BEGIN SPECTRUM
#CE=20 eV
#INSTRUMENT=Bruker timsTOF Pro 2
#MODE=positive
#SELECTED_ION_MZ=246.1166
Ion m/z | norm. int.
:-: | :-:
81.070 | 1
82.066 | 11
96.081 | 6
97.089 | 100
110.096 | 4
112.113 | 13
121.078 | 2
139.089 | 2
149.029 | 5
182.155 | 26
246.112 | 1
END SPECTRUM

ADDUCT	[M+H-CH3OH]+
FORMULA	C12H23NO4S
SMILES	COC1(C)CCCN(S(=O)(=O)CC2CCOC2)C1
NAME	3-methoxy-3-methyl-1-[(oxolan-3-yl)methanesulfonyl]piperidine
